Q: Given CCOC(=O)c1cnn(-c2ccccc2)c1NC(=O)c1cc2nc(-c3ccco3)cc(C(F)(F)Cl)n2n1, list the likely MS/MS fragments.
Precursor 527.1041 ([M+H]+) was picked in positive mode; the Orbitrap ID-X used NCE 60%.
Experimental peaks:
# major
186.067 [C10H8N3O+], 212.046 [C11H6N3O2+], 230.057, 314.015
# moderate
131.060, 143.060 [C9H7N2+], 168.032, 176.992, 184.051 [C10H6N3O+], 187.050, 205.045, 481.063 [C22H12ClF2N6O3+]
